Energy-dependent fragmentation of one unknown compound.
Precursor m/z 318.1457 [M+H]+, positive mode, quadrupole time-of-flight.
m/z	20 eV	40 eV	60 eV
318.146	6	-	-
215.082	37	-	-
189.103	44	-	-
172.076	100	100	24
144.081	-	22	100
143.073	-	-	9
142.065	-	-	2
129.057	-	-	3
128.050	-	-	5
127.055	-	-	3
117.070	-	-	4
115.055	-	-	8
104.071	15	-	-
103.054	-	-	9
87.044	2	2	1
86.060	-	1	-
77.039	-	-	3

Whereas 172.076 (C11H10NO+) is the most intense fragment under gentle conditions, 144.081 (C10H10N+) prevails under harsh ones.
1. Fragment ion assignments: 215.082 C12H11N2O2+, 189.103 C11H13N2O+, 172.076 C11H10NO+, 144.081 C10H10N+, 104.071 C4H10NO2+
2. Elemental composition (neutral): C16H19N3O4
3. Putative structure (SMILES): Cn1c(=O)c(CNC(=O)NCCCC(=O)O)cc2ccccc21
